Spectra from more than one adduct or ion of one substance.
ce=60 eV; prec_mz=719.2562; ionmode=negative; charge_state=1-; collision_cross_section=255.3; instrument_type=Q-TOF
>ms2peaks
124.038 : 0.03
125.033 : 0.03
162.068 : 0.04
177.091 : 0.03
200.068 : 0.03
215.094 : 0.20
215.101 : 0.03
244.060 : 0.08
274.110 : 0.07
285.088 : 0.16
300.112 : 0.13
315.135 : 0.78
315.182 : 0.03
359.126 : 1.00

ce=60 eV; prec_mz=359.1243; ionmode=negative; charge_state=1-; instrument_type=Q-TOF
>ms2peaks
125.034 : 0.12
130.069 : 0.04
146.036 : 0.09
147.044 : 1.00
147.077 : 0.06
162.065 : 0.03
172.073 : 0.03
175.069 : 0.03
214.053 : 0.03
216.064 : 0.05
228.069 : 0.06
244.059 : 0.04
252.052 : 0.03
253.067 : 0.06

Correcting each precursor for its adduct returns 360.1317 from 719.2562 as [2M-H]-, 360.1316 from 359.1243 as [M-H]-.
FORMULA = C18H20N2O6
FRAGMENTS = from the [2M-H]- precursor, 359.126 C18H19N2O6-, 315.135 C17H19N2O4-, 285.088 C15H13N2O4-, 274.110 C15H16NO4-, 244.060 C13H10NO4-
SMILES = COc1cc2c(cc1OC)C(CC(=O)O)N(C(=O)c1cc(C)no1)CC2
